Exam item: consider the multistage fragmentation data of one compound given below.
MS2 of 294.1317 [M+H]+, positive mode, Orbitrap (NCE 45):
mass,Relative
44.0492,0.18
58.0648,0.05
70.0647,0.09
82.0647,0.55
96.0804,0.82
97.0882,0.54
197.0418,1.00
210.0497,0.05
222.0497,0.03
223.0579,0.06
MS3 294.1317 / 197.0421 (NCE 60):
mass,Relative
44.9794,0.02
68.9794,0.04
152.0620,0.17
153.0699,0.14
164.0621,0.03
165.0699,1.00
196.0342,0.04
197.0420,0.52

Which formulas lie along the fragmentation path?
C19H20NS+, minus C6H11N gives C13H9S+
Candidate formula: C19H19NS
What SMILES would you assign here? CN1CCC(=C2c3ccccc3Sc3ccccc32)CC1
Common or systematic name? pimethixene
